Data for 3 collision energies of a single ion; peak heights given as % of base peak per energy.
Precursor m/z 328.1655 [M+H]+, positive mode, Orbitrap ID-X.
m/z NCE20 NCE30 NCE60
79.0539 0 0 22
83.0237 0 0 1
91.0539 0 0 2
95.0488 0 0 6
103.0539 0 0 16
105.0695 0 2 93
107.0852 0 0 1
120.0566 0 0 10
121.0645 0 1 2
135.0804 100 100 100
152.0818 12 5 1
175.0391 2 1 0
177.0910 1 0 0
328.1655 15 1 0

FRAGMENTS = 152.0818 C7H10N3O+; 135.0804 C9H11O+; 105.0695 C8H9+; 103.0539 C8H7+; 79.0539 C6H7+
FORMULA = C18H21N3O3
SMILES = CCCc1nc(-c2noc(CC(C)c3ccccc3OC)n2)co1
NAME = 5-[2-(2-methoxyphenyl)propyl]-3-(2-propyl-1,3-oxazol-4-yl)-1,2,4-oxadiazole
